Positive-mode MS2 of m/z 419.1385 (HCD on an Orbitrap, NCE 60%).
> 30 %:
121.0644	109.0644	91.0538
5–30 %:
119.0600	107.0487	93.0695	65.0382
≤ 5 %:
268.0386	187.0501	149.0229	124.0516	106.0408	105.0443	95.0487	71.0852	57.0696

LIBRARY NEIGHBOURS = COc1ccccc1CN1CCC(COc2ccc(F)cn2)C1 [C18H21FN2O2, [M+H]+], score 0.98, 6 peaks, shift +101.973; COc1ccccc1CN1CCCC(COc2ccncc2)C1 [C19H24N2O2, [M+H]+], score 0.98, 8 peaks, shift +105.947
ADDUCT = [M+H]+
CANDIDATE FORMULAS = C19H22N4O5S (+0.3 ppm), C16H20F2N4O7 (+2.9 ppm), C17H19ClF4N6 (+3.9 ppm); 100 CHNOPSFCl formulas within 5 ppm
FORMULA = C19H22N4O5S
FRAGMENTS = 121.0644 C8H9O+, 109.0644 C7H9O+, 91.0538 C7H7+
DIAGNOSTIC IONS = 91.0538 = benzyl/tropylium
GROUPS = amide, methoxy, sulfonamide, benzene ring, furan, pyrazole
SMILES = COc1ccccc1CNS(=O)(=O)c1cc(-c2[nH]ncc2C(=O)N(C)C)oc1C
NAME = 5-(4-{[(2-METHOXYPHENYL)METHYL]SULFAMOYL}-5-METHYLFURAN-2-YL)-N,N-DIMETHYL-1H-PYRAZOLE-4-CARBOXAMIDE
